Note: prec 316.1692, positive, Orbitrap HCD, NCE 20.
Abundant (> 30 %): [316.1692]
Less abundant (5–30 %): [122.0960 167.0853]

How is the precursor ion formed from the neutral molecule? [M+H]+. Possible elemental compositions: C22H21NO (-1.2 ppm), C12H27FNO5P (+2.7 ppm), C9H20F3N7O2 (-3.6 ppm); 16 CHNOPSFCl formulas within 5 ppm. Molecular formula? C22H21NO. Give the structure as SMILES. CCN(C(=O)Cc1ccc(-c2ccccc2)cc1)c1ccccc1.
